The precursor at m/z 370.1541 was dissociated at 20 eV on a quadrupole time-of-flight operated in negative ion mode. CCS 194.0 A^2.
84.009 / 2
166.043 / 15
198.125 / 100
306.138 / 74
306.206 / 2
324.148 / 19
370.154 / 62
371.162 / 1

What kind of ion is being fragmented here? [M+HCOO]-. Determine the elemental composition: C16H24ClN3O2. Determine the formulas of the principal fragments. 324.148 C16H23ClN3O2-, 306.138 C16H21ClN3O-, 198.125 C9H16N3O2-, 166.043 C9H9ClN-. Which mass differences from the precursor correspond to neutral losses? CH2O2 (formic acid from the adduct) to 324.148. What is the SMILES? O=C(NCC(O)Cc1cccc(Cl)c1)NCC1CCNCC1. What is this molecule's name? 1-[3-(3-chlorophenyl)-2-hydroxypropyl]-3-[(piperidin-4-yl)methyl]urea.
